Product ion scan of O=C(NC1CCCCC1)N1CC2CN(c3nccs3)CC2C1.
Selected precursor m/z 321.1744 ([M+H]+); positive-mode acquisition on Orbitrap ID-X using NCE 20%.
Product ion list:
196.090 452 C9H14N3S+
222.069 74 C10H12N3OS+
239.096 40 C10H15N4OS+
321.174 999 C16H25N4OS+
